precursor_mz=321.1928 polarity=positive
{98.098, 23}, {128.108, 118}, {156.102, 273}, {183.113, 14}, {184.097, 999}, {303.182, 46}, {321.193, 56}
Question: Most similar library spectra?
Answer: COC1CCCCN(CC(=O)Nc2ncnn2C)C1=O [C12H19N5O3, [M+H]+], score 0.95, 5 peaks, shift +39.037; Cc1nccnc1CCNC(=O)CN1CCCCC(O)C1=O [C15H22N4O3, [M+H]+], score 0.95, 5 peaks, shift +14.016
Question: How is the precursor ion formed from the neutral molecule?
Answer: [M+H]+
Question: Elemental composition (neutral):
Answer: C16H24N4O3
Question: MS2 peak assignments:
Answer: 303.182 C16H23N4O2+; 184.097 C9H14NO3+; 156.102 C8H14NO2+; 128.108 C7H14NO+
Question: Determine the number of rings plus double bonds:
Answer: 7
Question: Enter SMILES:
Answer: COC1CCCCN(CC(=O)NCCc2nccnc2C)C1=O
Question: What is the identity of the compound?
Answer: 2-(3-methoxy-2-oxoazepan-1-yl)-N-[2-(3-methylpyrazin-2-yl)ethyl]acetamide
Question: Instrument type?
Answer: Bruker timsTOF Pro 2
Question: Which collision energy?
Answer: 20 eV
Question: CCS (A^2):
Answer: 170.5
